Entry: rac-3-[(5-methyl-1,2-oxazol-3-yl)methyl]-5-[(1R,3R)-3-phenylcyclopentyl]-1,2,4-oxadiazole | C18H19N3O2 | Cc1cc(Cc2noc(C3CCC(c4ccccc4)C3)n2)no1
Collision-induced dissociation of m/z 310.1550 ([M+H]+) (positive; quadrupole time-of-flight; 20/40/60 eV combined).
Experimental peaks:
strong (>30%): 91.0548 [C7H7+] 145.1019 [C11H13+]
medium (5-30%): 110.0717 173.0967 264.1501 [C17H18N3+] 282.1607 [C17H20N3O+] 310.1554 [C18H20N3O2+]
weak (<5%): 117.0702 [C9H9+] 122.0718 [C6H8N3+]
Ion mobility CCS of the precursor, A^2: 179.5
